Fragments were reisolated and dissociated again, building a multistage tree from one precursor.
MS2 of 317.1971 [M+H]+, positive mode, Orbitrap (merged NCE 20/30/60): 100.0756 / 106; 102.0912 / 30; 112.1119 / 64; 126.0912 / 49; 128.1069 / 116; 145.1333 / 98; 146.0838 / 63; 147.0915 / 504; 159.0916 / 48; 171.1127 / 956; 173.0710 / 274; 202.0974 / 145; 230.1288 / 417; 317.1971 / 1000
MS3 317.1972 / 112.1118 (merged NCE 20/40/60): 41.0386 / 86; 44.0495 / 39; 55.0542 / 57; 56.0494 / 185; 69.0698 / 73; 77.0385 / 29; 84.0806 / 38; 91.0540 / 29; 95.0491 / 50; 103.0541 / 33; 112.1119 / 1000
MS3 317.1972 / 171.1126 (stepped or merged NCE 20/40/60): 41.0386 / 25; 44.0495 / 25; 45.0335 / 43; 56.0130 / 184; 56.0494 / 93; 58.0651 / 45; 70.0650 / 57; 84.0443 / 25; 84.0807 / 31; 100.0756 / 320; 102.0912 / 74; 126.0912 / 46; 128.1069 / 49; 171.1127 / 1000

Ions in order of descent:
C17H25N4O2+, minus C10H11N3O2 gives C7H14N+
C17H25N4O2+, minus C9H10N2 gives C8H15N2O2+
1. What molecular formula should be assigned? C17H24N4O2
2. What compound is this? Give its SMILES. Cn1cc(NC(=O)NCCCN2CCOCC2)c2ccccc21
